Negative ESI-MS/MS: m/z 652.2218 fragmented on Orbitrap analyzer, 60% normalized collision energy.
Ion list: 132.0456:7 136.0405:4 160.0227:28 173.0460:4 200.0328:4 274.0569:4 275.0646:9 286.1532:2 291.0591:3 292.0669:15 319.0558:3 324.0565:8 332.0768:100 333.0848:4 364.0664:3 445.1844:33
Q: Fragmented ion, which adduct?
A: [M+HCOO]-
Q: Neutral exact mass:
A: 607.2229
Q: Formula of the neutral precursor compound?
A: C32H32F3N5O2S
Q: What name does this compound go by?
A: ALW-II-41-27
Q: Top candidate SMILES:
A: CCN1CCN(Cc2ccc(NC(=O)c3ccc(C)c(NC(=O)c4cncc(-c5cccs5)c4)c3)cc2C(F)(F)F)CC1
